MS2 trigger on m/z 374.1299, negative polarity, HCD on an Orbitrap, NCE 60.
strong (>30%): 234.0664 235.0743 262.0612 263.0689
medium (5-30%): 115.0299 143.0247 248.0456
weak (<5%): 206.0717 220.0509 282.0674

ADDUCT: [M-H]-
FORMULA: C22H18FN3O2
SMILES: Cc1cc(F)c(Nc2ncnc3cc(OCc4ccccc4)ccc23)cc1O
